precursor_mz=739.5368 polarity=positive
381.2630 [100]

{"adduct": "[2M+Na]+", "formula": "C21H34N4O", "precursor_ion": "C42H68N8NaO2+", "instrument": "Bruker timsTOF Pro 2", "collision_energy": "20/40/60 eV combined", "ccs": "280.9"}
